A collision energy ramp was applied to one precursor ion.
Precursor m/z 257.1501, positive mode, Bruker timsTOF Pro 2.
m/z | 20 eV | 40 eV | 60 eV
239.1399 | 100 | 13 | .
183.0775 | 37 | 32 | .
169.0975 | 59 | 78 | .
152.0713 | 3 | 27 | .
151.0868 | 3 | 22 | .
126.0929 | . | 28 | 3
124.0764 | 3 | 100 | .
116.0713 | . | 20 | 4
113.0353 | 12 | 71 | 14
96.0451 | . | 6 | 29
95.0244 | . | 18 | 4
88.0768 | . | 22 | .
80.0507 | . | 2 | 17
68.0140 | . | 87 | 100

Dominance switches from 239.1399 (C12H19N2O3+) to 68.0140 (C3H2NO+) across the collision energy range.
1. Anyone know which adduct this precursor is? [M+H]+
2. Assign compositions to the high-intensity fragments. 239.1399 C12H19N2O3+; 183.0775 C8H11N2O3+; 169.0975 C8H13N2O2+; 152.0713 C8H10NO2+; 151.0868 C8H11N2O+; 126.0929 C7H12NO+; 124.0764 C7H10NO+; 116.0713 C5H10NO2+
3. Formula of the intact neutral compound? C12H20N2O4
4. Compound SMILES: C(C)(CC)c1cc(C(=O)NC(C)(CO)CO)on1
5. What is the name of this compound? 3-(butan-2-yl)-N-(1,3-dihydroxy-2-methylpropan-2-yl)-1,2-oxazole-5-carboxamide
